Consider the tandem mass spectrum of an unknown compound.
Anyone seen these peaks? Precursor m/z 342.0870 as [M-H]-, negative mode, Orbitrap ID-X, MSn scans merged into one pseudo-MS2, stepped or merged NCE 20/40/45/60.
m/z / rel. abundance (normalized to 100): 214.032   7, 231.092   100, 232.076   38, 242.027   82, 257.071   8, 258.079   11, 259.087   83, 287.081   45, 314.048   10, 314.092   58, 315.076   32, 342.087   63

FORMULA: C20H13N3O3
SMILES: Cc1ccc(-c2cc(-c3ccco3)c3c(n2)oc2c(=O)nc[nH]c23)cc1
